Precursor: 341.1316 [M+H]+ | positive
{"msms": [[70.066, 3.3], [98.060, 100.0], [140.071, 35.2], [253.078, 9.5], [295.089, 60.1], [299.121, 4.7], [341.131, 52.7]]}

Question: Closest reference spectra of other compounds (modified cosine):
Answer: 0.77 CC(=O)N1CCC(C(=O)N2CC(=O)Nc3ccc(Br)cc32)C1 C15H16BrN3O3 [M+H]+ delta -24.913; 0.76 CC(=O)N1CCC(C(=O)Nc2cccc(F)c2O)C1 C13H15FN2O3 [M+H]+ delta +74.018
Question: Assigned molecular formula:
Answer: C16H18F2N2O4
Question: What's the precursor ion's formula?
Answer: C16H19F2N2O4+
Question: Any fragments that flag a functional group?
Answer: 70.066 = pyrrolinium (proline/pyrrolidine immonium)
Question: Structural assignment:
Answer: c1(C(=O)OCC)cc(F)c(F)cc1NC(=O)C1CCN(C(C)=O)C1
Question: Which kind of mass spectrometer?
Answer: Bruker timsTOF Pro 2
Question: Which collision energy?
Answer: 20 eV
Question: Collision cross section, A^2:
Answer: 185.4
